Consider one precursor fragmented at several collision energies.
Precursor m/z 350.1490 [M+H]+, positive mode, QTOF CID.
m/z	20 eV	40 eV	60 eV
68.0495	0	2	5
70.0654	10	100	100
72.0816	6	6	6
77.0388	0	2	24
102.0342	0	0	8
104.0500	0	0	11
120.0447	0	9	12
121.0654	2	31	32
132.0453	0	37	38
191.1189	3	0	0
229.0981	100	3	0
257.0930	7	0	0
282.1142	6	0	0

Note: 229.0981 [C13H13N2O2+] is the top peak at low CE, replaced by 70.0654 [C4H8N+] once the energy is high.
- Product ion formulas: 229.0981 C13H13N2O2+; 132.0453 C8H6NO+; 120.0447 C7H6NO+; 104.0500 C7H6N+; 77.0388 C6H5+; 70.0654 C4H8N+
- What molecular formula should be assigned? C20H19N3O3
- Assigned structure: o1nc(CC(=O)N2CCCC2C(=O)Nc2ccccc2)c2ccccc12
